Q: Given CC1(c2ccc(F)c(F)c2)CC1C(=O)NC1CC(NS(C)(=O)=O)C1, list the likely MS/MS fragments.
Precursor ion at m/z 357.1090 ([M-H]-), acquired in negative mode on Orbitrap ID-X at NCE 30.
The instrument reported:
strong (>30%): 146.0274 167.0670 210.0728
medium (5-30%): 41.9980 93.9962 120.0118
weak (<5%): 78.9855
